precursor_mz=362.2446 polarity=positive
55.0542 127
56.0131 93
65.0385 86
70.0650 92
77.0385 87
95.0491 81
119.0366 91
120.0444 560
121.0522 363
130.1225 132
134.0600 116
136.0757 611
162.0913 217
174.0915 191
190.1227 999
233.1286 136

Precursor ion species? [M+H]+
Candidate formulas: C20H31N3O3 (+2.2 ppm), C18H33F2N3S (+2.8 ppm), C15H32ClN7O (+4.5 ppm), C18H28FN7 (-4.7 ppm); 9 CHNOPSFCl formulas within 5 ppm
Neutral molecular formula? C20H31N3O3
Proposed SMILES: COc1ccccc1N1CCC(NC(=O)N2CCCC2CC(C)O)CC1
Instrument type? Orbitrap ID-X, MSn scans merged into one pseudo-MS2
Energy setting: NCE 20/30/40/60 merged
